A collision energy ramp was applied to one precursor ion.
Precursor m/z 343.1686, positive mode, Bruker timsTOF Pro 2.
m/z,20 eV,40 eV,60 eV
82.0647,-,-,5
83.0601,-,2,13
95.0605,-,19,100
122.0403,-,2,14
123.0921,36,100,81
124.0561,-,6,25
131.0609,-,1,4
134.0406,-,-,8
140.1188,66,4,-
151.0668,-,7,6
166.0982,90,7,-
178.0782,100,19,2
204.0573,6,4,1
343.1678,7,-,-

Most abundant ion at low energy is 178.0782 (C9H9FN3+); at high energy it is 95.0605 (C5H7N2+).
1. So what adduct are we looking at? [M+H]+
2. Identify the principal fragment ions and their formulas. 178.0782 C9H9FN3+, 166.0982 C8H12N3O+, 140.1188 C7H14N3+, 123.0921 C7H11N2+, 95.0605 C5H7N2+, 83.0601 C4H7N2+
3. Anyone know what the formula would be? C17H19FN6O
4. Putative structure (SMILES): Cc1cc(CC(C)NC(=O)Nc2cnn(-c3ccccc3F)c2)n[nH]1
